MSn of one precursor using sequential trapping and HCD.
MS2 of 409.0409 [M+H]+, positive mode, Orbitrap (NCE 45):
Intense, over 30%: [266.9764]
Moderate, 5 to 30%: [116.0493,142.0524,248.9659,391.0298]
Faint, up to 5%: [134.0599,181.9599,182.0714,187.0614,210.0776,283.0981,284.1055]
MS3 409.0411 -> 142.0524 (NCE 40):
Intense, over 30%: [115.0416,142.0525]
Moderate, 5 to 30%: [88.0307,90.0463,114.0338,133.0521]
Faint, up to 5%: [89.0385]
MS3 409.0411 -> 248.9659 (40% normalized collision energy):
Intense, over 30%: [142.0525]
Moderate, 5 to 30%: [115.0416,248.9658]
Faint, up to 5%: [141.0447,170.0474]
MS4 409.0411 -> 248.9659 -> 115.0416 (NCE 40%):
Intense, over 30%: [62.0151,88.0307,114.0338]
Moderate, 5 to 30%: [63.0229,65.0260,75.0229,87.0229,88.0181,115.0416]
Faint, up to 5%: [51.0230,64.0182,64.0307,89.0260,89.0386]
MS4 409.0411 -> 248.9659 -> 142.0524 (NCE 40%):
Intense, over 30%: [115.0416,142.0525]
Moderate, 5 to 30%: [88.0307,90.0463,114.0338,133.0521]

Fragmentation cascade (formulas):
C18H14BrN6O+ -(C9H8BrN4O)-> C9H6N2+
C18H14BrN6O+ -(C8H8N4)-> C10H6BrN2O+ -(CBrO)-> C9H6N2+
Question: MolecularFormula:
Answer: C18H13BrN6O
Question: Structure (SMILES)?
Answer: O=C(Nc1cn[nH]c1-c1ccccn1)c1ccn(-c2ccc(Br)cc2)n1
